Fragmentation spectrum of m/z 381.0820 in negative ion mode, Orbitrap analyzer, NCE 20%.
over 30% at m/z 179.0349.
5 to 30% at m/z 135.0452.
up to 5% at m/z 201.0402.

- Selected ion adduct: [M-H]-
- Anyone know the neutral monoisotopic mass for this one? 382.0900
- Neutral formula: C17H18O10
- Write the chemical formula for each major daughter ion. 179.0349 C9H7O4-; 135.0452 C8H7O2-
- Which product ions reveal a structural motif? 179.0349 = caffeate
- Structural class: Cinnamic acids and derivatives / Hydroxycinnamic acids and derivatives
- Inferred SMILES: O=C(C=Cc1ccc(O)c(O)c1)OC1C(O)C=C(C(=O)O)OC1C(O)CO
